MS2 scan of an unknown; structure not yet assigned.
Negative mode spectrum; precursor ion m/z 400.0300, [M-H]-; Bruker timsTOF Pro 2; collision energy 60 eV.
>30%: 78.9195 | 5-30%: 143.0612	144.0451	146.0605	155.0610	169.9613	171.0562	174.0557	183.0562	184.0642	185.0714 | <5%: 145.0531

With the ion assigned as [M-H]-, the free molecule has mass 400.0300 + 1.0073 = 401.0373.
The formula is C18H16BrN3O3 (-0.6 ppm, RDBE 12).
Observed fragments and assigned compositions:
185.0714 C11H9N2O-, loss of C7H6BrNO2
171.0562 C10H7N2O-, loss of C8H8BrNO2
146.0605 C9H8NO-, loss of C9H7BrN2O2
143.0612 C9H7N2-, loss of C9H8BrNO3
78.9195 Br-, loss of C18H15N3O3; bromide
Which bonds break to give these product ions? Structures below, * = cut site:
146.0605 *c1ccc2c(c1)CCC(=O)N2
Taken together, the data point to O=C(CNC(=O)c1ccc2c(c1)CCC(=O)N2)Nc1ccc(Br)cc1 (C18H16BrN3O3).
